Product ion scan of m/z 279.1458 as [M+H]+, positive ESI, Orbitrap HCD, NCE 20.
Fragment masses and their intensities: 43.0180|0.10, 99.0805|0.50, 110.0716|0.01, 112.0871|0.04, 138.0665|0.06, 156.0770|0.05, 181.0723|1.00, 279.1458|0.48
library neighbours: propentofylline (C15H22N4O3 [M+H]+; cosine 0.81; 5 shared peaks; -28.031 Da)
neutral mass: 278.1379
formula: C13H18N4O3
fragments: 181.0723 C7H9N4O2+, 99.0805 C6H11O+, 43.0180 C2H3O+
class: Organoheterocyclic compounds > Imidazopyrimidines > Purines and purine derivatives
smiles: CC(=O)CCCCn1c(=O)c2c(ncn2C)n(C)c1=O
name: pentoxifylline
